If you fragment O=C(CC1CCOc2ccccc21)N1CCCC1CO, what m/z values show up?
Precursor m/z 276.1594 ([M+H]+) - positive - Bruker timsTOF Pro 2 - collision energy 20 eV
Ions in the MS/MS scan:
intense at m/z 102.0924 [C5H12NO+], 276.1616 [C16H22NO3+].
moderate at m/z 84.0817 [C5H10N+], 133.0627.
